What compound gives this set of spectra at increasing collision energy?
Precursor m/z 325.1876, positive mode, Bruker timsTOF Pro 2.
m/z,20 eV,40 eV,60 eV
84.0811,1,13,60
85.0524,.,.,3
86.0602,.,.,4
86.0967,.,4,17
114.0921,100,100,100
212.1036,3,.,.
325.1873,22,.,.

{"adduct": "[M+H]+", "fragments": "114.0921 C6H12NO+; 86.0967 C5H12N+; 84.0811 C5H10N+", "formula": "C15H24N4O4", "smiles": "CCc1noc(COC2CN(C(=O)C3COCCN3CC)C2)n1"}
